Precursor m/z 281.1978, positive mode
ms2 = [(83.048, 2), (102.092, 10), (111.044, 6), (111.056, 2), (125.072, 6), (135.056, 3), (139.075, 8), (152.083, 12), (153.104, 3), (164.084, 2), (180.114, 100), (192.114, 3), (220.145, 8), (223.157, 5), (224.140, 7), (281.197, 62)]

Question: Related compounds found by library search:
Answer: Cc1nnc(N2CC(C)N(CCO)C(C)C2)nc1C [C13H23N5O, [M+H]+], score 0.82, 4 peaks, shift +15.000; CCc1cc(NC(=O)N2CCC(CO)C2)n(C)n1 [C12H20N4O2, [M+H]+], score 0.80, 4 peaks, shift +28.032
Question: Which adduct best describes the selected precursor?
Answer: [M+H]+
Question: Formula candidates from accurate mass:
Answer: C14H24N4O2 (+2.1 ppm), C13H29ClN2O2 (-4.4 ppm), C11H28N4O2S (-9.9 ppm); 7 CHNOPSFCl formulas within 10 ppm
Question: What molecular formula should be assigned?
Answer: C14H24N4O2
Question: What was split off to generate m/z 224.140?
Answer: C3H7N
Question: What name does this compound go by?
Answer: 1-ethyl-3-[(3R,5S)-4-(2-hydroxyethyl)-3,5-dimethylpiperazin-1-yl]-1,2-dihydropyrazin-2-one
Question: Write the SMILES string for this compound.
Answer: CCn1ccnc(N2CC(C)N(CCO)C(C)C2)c1=O
Question: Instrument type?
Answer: Bruker timsTOF Pro 2
Question: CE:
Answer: 20/40/60 eV combined
Question: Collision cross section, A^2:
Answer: 168.7
